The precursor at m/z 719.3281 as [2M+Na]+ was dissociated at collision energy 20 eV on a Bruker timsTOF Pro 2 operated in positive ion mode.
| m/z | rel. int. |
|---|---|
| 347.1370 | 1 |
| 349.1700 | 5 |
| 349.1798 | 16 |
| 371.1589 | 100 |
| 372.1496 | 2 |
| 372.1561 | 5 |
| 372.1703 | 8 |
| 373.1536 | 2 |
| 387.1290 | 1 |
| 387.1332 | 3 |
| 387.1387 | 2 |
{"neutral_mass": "348.1685", "formula": "C18H24N2O5", "fragments": "371.1589 C18H24N2NaO5+"}
